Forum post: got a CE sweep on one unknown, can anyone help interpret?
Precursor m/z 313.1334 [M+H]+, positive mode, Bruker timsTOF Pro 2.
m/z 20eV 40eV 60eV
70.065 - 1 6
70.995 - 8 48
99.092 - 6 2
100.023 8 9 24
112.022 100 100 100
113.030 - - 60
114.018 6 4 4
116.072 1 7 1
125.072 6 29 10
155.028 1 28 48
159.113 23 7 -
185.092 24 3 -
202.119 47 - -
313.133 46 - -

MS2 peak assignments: 202.119 C8H16N3O3+; 185.092 C8H13N2O3+; 159.113 C7H15N2O2+; 155.028 C6H7N2OS+; 125.072 C6H9N2O+; 113.030 C5H7NS+; 112.022 C5H6NS+; 100.023 C4H6NS+
Assigned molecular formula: C13H20N4O3S
SMILES: COCC(=O)N1CCN(C(=O)NCc2cnc(C)s2)CC1
